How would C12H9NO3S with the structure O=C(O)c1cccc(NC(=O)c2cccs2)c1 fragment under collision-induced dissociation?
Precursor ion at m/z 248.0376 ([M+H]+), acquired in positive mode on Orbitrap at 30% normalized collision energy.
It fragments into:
abundant:
110.9899 [C5H3OS+], 230.0274 [C12H8NO2S+]
less abundant:
85.0106 [C4H5S+], 164.0344 [C8H6NO3+], 169.0524, 202.0324 [C11H8NOS+]
low abundance:
136.0394 [C7H6NO2+], 170.0603
